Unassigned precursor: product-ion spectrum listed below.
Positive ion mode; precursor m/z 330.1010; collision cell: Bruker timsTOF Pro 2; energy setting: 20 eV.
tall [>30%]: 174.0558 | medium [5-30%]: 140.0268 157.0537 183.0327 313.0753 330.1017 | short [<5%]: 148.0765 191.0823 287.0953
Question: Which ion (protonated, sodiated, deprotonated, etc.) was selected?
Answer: [M+H]+
Question: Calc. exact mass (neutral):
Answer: 329.0931
Question: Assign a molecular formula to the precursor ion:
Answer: C17H17ClN3O2+
Question: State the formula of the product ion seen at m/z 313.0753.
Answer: C17H14ClN2O2+
Question: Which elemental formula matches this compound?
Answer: C17H16ClN3O2
Question: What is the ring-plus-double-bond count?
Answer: 11
Question: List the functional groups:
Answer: amide, methoxy, benzene ring, pyridine, indole, aryl chloride
Question: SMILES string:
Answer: COc1ccc2[nH]c(C(=O)NC(C)c3ccc(Cl)cn3)cc2c1
